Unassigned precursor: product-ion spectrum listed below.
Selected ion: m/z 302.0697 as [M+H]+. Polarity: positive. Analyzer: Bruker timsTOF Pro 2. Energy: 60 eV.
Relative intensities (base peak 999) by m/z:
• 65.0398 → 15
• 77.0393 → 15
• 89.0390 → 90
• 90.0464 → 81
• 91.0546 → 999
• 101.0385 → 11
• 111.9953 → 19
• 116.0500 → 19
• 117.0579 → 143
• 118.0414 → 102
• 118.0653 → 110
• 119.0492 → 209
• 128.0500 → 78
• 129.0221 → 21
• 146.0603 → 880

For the [M+H]+ case the neutral comes to 302.0697 - 1.0073 = 301.0624 Da.
Formula: C15H12ClN3O2, +2.1 ppm, RDBE 11 (one of 51 candidates at 10 ppm).
Peak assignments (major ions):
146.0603 C9H8NO+, loss of C6H5ClN2O
119.0492 C8H7O+, loss of C7H6ClN3O
118.0653 C8H8N+, loss of C7H5ClN2O2
117.0579 C8H7N+, loss of C7H6ClN2O2
91.0546 C7H7+, loss of C8H6ClN3O2; benzyl/tropylium
Possible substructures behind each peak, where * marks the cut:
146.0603 *CN1Cc2ccccc2C1=O
119.0492 *Cc1ccccc1C(*)=O
91.0546 *Cc1ccccc1*
Verdict: O=C(CN1Cc2ccccc2C1=O)Nc1ccc(Cl)cn1 (formula C15H12ClN3O2).
